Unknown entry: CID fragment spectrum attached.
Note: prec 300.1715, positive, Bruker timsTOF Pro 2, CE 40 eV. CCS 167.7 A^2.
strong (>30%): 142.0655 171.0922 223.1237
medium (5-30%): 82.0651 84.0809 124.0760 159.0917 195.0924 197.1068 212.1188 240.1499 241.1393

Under [M+H]+, neutral M equals 300.1715 - 1.0073 = 299.1642 Da.
With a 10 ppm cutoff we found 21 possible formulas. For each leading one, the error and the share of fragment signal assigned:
C8H23FN7O2P +2.5 ppm, 90%
C17H21N3O2 +2.8 ppm, 95%
C9H25N5O4S +5.0 ppm, 78%
C10H18FN9O +8.0 ppm, 87%
The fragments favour C17H21N3O2 (+2.8 ppm; RDBE 9).
Assign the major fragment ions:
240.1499 C15H18N3+, loss of C2H4O2
223.1237 C15H15N2+, loss of C2H7NO2
171.0922 C11H11N2+, loss of C6H11NO2
159.0917 C10H11N2+, loss of C7H11NO2
142.0655 C10H8N+, loss of C7H14N2O2
Parts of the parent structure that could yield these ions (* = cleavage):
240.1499 *Cc1cc2ccccc2nc1N1CCCC(N*)C1
223.1237 *Cc1cc2ccccc2nc1N1CCCC(*)C1
142.0655 *Cc1cc2ccccc2nc1*
Everything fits OCc1cc2ccccc2nc1N1CCCC(NC(C)=O)C1, a C17H21N3O2 molecule.
